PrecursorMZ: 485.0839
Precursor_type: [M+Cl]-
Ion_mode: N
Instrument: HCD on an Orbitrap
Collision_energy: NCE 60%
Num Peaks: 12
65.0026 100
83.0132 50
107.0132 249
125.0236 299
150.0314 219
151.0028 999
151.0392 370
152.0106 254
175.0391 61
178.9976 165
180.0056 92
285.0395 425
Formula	C21H22O11
Class	Phenylpropanoids and polyketides > Flavonoids > Flavonoid glycosides
Smiles	CC1OC(OC2C(=O)c3c(O)cc(O)cc3OC2c2ccc(O)c(O)c2)C(O)C(O)C1O
